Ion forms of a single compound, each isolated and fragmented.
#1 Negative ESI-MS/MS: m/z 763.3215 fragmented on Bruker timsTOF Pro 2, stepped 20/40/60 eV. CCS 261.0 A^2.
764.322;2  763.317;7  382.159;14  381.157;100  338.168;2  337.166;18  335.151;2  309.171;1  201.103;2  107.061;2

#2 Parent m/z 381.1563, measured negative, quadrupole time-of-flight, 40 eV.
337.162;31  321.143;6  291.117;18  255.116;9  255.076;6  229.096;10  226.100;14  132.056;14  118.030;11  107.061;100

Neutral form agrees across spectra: 382.1644 from 763.3215 as [2M-H]-; 382.1636 from 381.1563 as [M-H]-.
FORMULA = C20H22N4O4
FRAGMENTS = from the [2M-H]- precursor, 381.157 C20H21N4O4-
SMILES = Cc1ncc(C(=O)Nc2cccc(C(=O)N3CCCCC3C(=O)O)c2)c(C)n1
